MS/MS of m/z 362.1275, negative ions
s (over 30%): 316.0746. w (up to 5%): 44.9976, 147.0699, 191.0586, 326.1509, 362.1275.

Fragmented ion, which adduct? [M+Cl]-. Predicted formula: C18H21N3O3. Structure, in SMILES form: Cc1ccc(OCC(=O)NCCCNC(=O)c2cccnc2)cc1. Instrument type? Orbitrap ID-X. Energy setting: NCE 20%.
